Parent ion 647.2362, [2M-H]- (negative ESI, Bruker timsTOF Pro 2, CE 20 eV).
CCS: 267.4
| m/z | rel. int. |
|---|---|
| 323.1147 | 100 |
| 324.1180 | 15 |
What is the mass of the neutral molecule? 324.1222. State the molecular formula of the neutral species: C17H16N4O3. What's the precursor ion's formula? C34H31N8O6-. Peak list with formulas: 323.1147 C17H15N4O3-.
